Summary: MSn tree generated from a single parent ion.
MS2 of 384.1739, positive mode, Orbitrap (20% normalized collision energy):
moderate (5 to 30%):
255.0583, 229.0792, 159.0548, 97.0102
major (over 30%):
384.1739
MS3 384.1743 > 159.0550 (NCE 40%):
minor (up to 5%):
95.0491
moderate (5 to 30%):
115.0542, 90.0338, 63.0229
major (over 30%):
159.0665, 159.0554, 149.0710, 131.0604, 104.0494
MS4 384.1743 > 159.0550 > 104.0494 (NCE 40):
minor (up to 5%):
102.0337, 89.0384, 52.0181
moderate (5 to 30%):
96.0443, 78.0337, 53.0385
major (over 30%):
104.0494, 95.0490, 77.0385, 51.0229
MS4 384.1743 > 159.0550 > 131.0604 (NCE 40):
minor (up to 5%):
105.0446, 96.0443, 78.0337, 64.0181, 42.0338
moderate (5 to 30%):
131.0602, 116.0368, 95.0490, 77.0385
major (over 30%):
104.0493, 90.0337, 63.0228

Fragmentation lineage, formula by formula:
C21H26N3O2S+ -(C12H19NOS)-> C9H7N2O+ -(C2HNO)-> C7H6N+
C21H26N3O2S+ -(C12H19NOS)-> C9H7N2O+ -(CO)-> C8H7N2+
Selected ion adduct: [M+H]+
From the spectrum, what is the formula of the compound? C21H25N3O2S
Structure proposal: Cc1nc2cc(C(=O)NC(C)C3CCCCO3)ccc2n1Cc1ccsc1
